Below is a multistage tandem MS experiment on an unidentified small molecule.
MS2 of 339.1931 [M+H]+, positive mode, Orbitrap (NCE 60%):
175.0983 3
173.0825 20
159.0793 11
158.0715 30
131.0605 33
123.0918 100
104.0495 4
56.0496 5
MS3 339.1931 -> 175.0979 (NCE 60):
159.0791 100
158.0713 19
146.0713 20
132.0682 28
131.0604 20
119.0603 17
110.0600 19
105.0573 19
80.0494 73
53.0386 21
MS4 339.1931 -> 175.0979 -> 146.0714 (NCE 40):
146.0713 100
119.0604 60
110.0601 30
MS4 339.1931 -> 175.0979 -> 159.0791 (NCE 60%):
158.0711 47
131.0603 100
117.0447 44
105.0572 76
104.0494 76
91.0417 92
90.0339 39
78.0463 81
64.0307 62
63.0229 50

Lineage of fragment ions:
C18H23N6O+ -(C9H12N2O)-> C9H11N4+ -(CH3N)-> C8H8N3+
C18H23N6O+ -(C9H12N2O)-> C9H11N4+ -(H2N)-> C9H9N3+
formula: C18H22N6O
smiles: Cc1nn(C)c(C)c1CCC(=O)NCc1ccc(-n2ccnc2)nc1
